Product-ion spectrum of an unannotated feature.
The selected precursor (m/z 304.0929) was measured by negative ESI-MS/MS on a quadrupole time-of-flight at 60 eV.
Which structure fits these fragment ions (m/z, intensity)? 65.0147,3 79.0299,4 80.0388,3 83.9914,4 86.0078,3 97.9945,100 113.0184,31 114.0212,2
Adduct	[M-H]-
Formula	C15H16FN3OS
Smiles	Cc1cnc(NC(=O)NC2CCCc3cc(F)ccc32)s1
